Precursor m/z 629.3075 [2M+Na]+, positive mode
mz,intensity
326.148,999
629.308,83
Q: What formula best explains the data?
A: C16H21N3O3
Q: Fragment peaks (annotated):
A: 326.148 C16H21N3NaO3+
Q: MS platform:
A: Bruker timsTOF Pro 2
Q: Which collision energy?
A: 20/40/60 eV combined
Q: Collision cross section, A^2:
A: 272.1
